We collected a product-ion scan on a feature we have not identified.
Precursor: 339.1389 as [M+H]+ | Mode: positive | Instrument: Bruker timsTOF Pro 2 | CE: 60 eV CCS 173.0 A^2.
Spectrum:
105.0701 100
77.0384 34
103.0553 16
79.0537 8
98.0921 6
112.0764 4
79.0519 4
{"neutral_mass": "338.1300", "precursor_ion": "C16H23N2O4S+", "fragments": "112.0764 C6H10NO+, 105.0701 C8H9+, 103.0553 C8H7+, 79.0537 C6H7+, 77.0384 C6H5+", "diagnostic_ions": "77.0384 = phenyl", "formula": "C16H22N2O4S", "rdbe": "7", "groups": "amide; sulfone; benzene ring; piperidine", "smiles": "Cc1ccccc1CS(=O)(=O)CC(=O)N1CCC(C(N)=O)CC1", "name": "1-{2-[(2-methylphenyl)methanesulfonyl]acetyl}piperidine-4-carboxamide"}
